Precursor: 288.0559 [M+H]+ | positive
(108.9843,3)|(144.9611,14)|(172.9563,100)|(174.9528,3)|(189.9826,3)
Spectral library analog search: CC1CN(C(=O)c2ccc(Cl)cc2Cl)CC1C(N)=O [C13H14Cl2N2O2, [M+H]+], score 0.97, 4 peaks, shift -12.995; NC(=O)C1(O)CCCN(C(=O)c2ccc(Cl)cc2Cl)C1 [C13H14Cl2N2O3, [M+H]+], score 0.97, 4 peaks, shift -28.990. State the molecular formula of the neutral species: C13H15Cl2NO2. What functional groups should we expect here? amide; benzene ring; aryl chloride. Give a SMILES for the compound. CC(NC(=O)c1c(Cl)cccc1Cl)C1CCOC1. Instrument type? Bruker timsTOF Pro 2. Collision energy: 40 eV. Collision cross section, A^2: 157.2.
